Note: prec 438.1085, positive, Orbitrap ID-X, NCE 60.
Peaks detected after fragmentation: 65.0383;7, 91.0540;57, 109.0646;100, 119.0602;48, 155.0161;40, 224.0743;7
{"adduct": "[M+H]+", "neutral_mass": "437.1021", "precursor_ion": "C20H19F3N3O3S+", "formula": "C20H18F3N3O3S", "smiles": "Cc1cccc(S(=O)(=O)N2CCCC2c2nc(-c3cccc(C(F)(F)F)c3)no2)c1", "name": "5-[1-(3-METHYLBENZENESULFONYL)PYRROLIDIN-2-YL]-3-[3-(TRIFLUOROMETHYL)PHENYL]-1,2,4-OXADIAZOLE"}
